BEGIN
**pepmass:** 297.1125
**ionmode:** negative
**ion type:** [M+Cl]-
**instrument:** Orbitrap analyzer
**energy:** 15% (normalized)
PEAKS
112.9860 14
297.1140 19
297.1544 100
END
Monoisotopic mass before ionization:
262.1430
Possible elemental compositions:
C13H18N4O2 (+0.5 ppm), C13H26OS2 (+2.3 ppm), C8H19ClN8 (+3.7 ppm), C10H19FN4O3 (-3.9 ppm)
What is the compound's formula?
C13H18N4O2
